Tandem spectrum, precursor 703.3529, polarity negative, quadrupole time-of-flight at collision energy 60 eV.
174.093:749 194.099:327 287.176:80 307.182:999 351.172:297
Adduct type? [2M-H]-. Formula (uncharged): C18H25FN2O4. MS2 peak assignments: 307.182 C17H24FN2O2-; 194.099 C11H13FNO-; 174.093 C11H12NO-. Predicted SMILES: CCC(C)C(NC(=O)c1ccc(NC(=O)CC(C)C)c(F)c1)C(=O)O.
